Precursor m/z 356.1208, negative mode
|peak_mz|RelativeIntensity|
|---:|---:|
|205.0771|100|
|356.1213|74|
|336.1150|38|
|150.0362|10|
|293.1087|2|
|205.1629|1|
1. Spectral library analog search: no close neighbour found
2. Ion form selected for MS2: [M-H]-
3. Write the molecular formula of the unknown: C22H16FN3O
4. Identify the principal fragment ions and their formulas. 336.1150 C22H14N3O-, 205.0771 C14H9N2-, 150.0362 C8H5FNO-
5. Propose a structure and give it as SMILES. c1ccc(F)c(CNC(=O)c2cc(-c3ccncc3)nc3ccccc23)c1
6. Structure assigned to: N-[(2-fluorophenyl)methyl]-2-(pyridin-4-yl)quinoline-4-carboxamide
7. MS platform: Bruker timsTOF Pro 2
8. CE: 20 eV
9. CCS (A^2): 190.2
